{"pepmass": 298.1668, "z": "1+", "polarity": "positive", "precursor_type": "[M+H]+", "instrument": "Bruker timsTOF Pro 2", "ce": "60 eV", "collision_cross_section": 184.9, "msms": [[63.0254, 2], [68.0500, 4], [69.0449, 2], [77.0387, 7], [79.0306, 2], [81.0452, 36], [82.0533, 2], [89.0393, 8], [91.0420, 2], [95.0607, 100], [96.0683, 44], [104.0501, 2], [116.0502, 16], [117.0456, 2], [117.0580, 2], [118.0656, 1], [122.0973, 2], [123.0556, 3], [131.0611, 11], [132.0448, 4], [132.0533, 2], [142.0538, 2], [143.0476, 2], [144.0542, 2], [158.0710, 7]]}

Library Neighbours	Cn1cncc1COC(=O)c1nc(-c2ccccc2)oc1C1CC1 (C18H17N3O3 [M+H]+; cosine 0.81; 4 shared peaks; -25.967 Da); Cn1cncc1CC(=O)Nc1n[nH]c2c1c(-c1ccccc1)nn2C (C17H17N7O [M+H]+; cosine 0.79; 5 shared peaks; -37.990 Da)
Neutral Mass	297.1590
Formula	C16H19N5O
Rdbe	10
Smiles	Cc1nccn1Cc1nc(-c2ccc(CN(C)C)cc2)no1
